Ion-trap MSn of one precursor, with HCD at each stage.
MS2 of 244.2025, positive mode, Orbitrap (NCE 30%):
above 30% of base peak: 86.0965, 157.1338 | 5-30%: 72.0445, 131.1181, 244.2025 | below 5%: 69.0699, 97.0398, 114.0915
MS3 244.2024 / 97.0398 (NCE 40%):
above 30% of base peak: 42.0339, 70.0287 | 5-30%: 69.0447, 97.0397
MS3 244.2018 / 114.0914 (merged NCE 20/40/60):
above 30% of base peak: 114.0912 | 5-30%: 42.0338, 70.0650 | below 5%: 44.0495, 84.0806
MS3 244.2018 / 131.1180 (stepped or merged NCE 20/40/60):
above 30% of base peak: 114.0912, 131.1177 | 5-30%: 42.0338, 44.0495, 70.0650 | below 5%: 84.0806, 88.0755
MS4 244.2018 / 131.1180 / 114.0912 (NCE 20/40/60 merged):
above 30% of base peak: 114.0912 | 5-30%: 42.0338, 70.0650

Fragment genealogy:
C12H26N3O2+, minus C8H21NO gives C4H5N2O+
C12H26N3O2+, minus C6H14N2O gives C6H12NO+
C12H26N3O2+, minus C6H11NO gives C6H15N2O+, minus H3N gives C6H12NO+
- What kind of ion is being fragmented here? [M+H]+
- What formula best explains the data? C12H25N3O2
- Proposed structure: C(C)(CC)C(N)C(=O)NCCN1CCOCC1
- What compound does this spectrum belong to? (2S,3S)-2-Amino-3-methyl-N-(2-morpholinoethyl)pentanamide
